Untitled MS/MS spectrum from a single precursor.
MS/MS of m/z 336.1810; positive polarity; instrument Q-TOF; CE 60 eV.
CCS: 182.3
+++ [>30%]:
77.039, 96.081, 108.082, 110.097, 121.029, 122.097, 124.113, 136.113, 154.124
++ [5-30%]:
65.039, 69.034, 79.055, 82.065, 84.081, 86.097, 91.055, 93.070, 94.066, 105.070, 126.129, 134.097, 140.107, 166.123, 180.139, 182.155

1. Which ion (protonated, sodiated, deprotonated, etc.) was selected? [M+H]+
2. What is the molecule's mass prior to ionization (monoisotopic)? 335.1733
3. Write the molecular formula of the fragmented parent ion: C18H26NO5+
4. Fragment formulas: 154.124 C9H16NO+, 124.113 C8H14N+, 108.082 C7H10N+
5. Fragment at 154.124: C9H16NO+
6. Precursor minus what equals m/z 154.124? C9H10O4
7. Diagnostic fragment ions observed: 77.039 = phenyl
8. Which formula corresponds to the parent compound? C18H25NO5
9. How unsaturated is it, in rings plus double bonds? 7
10. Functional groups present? carboxylic acid, alcohol, tertiary amine, benzene ring, pyrrolidine
11. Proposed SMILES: CC1(C)CN(CC(O)COc2ccc(C(=O)O)cc2)C2COCC21
